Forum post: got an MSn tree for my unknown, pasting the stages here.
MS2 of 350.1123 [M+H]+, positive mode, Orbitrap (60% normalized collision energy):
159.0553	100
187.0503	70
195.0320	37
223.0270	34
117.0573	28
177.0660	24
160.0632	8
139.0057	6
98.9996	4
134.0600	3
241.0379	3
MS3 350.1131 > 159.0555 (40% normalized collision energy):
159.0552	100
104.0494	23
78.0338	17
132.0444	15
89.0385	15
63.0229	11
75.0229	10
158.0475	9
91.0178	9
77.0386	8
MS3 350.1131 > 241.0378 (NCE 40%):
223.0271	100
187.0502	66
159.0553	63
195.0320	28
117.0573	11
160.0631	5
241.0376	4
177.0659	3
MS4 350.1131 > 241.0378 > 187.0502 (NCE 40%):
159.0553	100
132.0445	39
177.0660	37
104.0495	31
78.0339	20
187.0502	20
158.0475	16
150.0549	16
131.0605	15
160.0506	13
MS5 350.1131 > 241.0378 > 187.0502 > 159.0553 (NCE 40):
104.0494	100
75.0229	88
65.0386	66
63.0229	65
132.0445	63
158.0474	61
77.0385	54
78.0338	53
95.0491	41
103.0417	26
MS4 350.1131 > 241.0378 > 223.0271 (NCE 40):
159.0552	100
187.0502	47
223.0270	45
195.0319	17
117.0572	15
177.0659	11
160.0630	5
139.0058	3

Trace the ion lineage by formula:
C14H17ClN7O2+ -(C5H10ClN5O)-> C9H7N2O+
1. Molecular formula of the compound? C14H16ClN7O2
2. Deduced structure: CN(C)c1n[nH]c(NC(=O)c2ccc(Cl)c(N3CCNC3=O)c2)n1
